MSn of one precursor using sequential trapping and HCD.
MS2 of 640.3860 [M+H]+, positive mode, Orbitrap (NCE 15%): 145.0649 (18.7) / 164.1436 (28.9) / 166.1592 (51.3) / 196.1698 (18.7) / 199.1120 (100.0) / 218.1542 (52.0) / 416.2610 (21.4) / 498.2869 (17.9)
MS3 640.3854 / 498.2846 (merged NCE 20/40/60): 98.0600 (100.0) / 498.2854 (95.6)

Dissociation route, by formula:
C37H54NO8+, minus C8H14O2 gives C29H40NO6+
{"formula": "C37H53NO8", "smiles": "CON=C1CC2(CC3CC(CC=C(C)CC(C)C=CC=C4COC5C(O)C(C)=CC(C(=O)O3)C45O)O2)OC(C(C)=CC(C)C)C1C", "name": "Moxidectin"}
